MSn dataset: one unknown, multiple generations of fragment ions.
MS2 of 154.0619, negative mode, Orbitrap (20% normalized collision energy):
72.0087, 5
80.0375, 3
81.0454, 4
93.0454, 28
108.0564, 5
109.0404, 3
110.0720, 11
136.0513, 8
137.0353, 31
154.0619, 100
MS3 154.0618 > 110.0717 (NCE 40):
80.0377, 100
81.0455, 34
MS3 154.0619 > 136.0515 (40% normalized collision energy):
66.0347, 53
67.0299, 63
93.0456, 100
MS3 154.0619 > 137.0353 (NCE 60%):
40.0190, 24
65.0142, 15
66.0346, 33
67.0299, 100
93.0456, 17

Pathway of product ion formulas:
C6H8N3O2- -(CO2)-> C5H8N3-
C6H8N3O2- -(H2O)-> C6H6N3O-
C6H8N3O2- -(H3N)-> C6H5N2O2-
{"adduct": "[M-H]-", "formula": "C6H9N3O2", "class": "Carboxylic acids and derivatives / Amino acids, peptides, and analogues", "smiles": "C(N)(Cc1cnc[nH]1)C(=O)O", "name": "L-histidine"}
